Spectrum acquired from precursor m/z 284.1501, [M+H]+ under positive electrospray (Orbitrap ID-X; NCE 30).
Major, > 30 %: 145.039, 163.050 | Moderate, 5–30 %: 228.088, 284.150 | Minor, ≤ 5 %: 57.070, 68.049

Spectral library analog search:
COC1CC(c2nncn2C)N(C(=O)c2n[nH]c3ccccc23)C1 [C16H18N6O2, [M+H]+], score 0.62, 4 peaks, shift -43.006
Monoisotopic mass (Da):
283.1433
Formula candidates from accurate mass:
C15H25NS2 (-0.1 ppm), C15H17N5O (-1.7 ppm), C10H17F4N5 (+2.9 ppm), C14H21NO5 (+3.0 ppm), C12H23F2NO2S (+3.8 ppm); 8 CHNOPSFCl formulas within 5 ppm
Candidate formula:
C15H17N5O
Exercise: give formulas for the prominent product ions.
228.088 C11H10N5O+; 145.039 C8H5N2O+
Characteristic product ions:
57.070 = butyl cation
Translate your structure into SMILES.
CC(C)Cn1cc(NC(=O)c2ncn3ccccc23)cn1
